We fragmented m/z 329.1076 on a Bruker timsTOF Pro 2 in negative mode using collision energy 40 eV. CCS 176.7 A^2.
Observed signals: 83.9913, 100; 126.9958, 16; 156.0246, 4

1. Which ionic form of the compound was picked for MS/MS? [M-H]-
2. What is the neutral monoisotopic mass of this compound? 330.1150
3. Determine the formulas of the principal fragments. 156.0246 C5H6N3OS-; 126.9958 C4H3N2OS-; 83.9913 C3H2NS-
4. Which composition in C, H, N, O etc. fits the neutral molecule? C16H18N4O2S
5. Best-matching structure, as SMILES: c1ccc2c(c1)C(NC(=O)NCc1nc(C(N)=O)cs1)CCC2
